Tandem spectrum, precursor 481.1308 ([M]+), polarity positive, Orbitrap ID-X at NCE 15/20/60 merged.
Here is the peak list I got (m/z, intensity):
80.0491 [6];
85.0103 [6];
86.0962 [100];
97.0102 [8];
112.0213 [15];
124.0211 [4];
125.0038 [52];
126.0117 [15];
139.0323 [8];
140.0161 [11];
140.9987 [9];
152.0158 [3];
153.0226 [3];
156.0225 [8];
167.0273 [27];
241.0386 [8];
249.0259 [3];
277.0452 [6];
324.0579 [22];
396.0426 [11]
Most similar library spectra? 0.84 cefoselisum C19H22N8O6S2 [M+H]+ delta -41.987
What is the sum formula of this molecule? C19H25N6O5S2+
What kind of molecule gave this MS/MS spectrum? Beta lactams
Please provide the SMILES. CON=C(C(=O)NC1C(=O)N2C(C(=O)O)=C(C[N+]3(C)CCCC3)CSC12)c1csc(N)n1
Proposed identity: cefepime
